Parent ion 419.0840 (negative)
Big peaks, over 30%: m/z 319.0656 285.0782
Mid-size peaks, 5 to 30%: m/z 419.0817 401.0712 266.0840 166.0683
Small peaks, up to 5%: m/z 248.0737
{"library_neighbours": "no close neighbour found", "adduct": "[M-H]-", "formula": "C20H21ClN2O4S", "smiles": "CC1CCc2c(sc(NC(=O)CCC(=O)O)c2C(=O)Nc2ccc(Cl)cc2)C1", "instrument": "Orbitrap ID-X", "collision_energy": "NCE 20%"}
